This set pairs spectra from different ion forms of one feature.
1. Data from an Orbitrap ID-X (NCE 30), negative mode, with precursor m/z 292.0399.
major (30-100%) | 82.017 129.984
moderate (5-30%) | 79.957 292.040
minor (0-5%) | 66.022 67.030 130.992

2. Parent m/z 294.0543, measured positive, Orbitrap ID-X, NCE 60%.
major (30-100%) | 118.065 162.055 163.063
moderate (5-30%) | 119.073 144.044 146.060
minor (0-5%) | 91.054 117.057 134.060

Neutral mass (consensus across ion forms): 293.0472 from 292.0399 as [M-H]-, 293.0470 from 294.0543 as [M+H]+
Candidate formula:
C12H11N3O4S
Product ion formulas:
from the [M-H]- precursor, 130.992 C3H3N2O2S-; 129.984 C3H2N2O2S-; 79.957 O3S-; 67.030 C3H3N2-; 66.022 C3H2N2-
Structure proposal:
O=C(O)c1ccc2c(c1)CCN2S(=O)(=O)c1cnc[nH]1
